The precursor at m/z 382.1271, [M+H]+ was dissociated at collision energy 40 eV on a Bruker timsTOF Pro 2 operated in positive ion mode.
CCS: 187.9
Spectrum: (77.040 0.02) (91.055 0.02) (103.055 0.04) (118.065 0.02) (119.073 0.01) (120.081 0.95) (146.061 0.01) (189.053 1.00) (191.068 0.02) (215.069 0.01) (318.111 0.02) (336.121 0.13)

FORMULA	C19H18F3NO4
GROUPS	carboxylic acid, amide, benzene ring, trifluoromethyl
SMILES	CC(C(=O)O)c1cccc(NC(=O)Cc2cccc(OCC(F)(F)F)c2)c1
NAME	2-(3-{2-[3-(2,2,2-trifluoroethoxy)phenyl]acetamido}phenyl)propanoic acid
